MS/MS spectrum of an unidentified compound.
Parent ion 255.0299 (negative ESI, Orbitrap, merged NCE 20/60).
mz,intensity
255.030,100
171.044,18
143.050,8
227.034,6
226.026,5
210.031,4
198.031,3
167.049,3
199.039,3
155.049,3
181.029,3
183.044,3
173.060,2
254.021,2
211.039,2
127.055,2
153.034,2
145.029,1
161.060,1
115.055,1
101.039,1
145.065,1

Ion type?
[M-H]-
What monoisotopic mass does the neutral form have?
256.0372
Annotated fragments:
227.034 C13H7O4-; 226.026 C13H6O4-; 210.031 C13H6O3-; 198.031 C12H6O3-; 167.049 C12H7O-
Which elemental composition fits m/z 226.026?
C13H6O4-
Anyone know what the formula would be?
C14H8O5
Proposed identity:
Anthragallol
Tentative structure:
O=C1c2ccccc2C(=O)c2c1cc(O)c(O)c2O
